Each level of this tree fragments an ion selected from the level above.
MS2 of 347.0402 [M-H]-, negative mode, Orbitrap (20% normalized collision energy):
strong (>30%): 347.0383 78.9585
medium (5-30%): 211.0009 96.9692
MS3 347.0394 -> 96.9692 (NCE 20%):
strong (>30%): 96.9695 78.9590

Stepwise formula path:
C10H12N4O8P- -(C10H10N4O4)-> H2O4P-
Question: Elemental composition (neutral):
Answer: C10H13N4O8P
Question: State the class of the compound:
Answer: Nucleosides, nucleotides, and analogues > Purine nucleotides > Purine ribonucleotides
Question: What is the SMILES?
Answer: O=c1nc[nH]c2c1ncn2C1OC(COP(=O)(O)O)C(O)C1O
Question: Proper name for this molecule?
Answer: IMP
